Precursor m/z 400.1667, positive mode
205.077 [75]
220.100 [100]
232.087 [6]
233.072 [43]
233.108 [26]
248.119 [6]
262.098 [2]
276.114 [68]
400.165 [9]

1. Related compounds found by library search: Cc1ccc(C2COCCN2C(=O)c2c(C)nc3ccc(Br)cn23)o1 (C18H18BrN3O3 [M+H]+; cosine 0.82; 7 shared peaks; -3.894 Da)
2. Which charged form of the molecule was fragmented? [M+H]+
3. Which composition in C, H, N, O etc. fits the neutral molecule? C24H21N3O3
4. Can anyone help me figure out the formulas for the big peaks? 276.114 C17H14N3O+; 248.119 C16H14N3+; 233.072 C15H9N2O+; 232.087 C15H10N3+; 205.077 C14H9N2+
5. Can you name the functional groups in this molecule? amide, methoxy, benzene ring, pyridine
6. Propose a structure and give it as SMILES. COc1ccccc1OCCNC(=O)c1cc(-c2cccnc2)nc2ccccc12
7. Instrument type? Bruker timsTOF Pro 2
8. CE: 40 eV
9. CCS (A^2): 197.4
